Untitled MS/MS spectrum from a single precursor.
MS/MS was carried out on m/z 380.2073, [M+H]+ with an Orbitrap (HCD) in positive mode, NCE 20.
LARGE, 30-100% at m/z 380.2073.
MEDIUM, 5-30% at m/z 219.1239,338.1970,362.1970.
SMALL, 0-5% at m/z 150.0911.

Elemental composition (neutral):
C21H25N5O2
What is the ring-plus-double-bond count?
12
Enter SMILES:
CC(=O)c1ccc(N2CCN(C(=O)c3cc(N4CCCC4)ncn3)CC2)cc1
